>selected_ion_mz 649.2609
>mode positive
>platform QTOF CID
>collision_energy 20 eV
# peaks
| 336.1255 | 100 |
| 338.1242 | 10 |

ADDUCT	[2M+Na]+
NEUTRAL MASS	313.1361
FORMULA	C16H19N5S
RDBE	10
